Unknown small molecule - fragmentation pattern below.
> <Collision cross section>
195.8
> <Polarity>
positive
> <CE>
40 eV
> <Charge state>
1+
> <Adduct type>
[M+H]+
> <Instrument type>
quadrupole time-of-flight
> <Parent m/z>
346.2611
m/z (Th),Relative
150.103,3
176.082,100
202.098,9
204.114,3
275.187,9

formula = C19H31N5O
groups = tertiary amine, urea, pyridine, piperazine
smiles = CCN1CCN(c2cc(CNC(=O)NC3CCCC3C)ccn2)CC1
